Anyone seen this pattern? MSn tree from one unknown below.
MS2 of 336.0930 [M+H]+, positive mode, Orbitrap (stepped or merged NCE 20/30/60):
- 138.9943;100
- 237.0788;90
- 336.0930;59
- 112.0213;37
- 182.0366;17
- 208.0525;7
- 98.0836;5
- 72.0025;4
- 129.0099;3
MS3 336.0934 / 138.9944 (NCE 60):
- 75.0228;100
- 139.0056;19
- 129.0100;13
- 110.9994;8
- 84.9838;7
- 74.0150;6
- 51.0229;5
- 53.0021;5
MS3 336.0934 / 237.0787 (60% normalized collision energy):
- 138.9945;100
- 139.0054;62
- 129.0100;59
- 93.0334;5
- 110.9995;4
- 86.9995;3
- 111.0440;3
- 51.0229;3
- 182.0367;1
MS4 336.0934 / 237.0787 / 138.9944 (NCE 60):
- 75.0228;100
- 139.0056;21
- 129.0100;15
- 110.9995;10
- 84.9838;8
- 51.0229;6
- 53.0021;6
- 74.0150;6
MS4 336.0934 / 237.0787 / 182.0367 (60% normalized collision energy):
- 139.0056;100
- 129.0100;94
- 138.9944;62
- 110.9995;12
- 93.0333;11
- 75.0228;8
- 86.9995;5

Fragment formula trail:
C16H19ClN3OS+, minus C9H15N3S gives C7H4ClO+
C16H19ClN3OS+, minus C4H5NS gives C12H14ClN2O+, minus C5H10N2 gives C7H4ClO+
C16H19ClN3OS+, minus C4H5NS gives C12H14ClN2O+, minus C3H5N gives C9H9ClNO+
1. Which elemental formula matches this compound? C16H18ClN3OS
2. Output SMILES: Cc1csc(CN2CCN(C(=O)c3cccc(Cl)c3)CC2)n1
